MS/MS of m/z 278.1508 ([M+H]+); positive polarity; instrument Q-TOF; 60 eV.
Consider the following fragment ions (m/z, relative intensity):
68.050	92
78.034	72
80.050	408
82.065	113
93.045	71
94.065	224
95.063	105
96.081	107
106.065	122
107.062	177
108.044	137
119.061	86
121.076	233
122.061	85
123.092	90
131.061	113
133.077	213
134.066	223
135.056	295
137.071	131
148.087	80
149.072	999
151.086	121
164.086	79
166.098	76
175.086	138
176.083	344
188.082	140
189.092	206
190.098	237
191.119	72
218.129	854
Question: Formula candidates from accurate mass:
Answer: C12H24NO4P (-2.8 ppm), C14H19N3O3 (+3.2 ppm), C9H20ClN7O (+6.3 ppm), C9H19F4N3O2 (+7.9 ppm); 13 CHNOPSFCl formulas within 10 ppm
Question: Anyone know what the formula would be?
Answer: C14H19N3O3
Question: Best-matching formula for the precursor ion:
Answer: C14H20N3O3+
Question: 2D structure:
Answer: COc1c(C)nc(C2CC2)nc1N1CCC(C(=O)O)C1
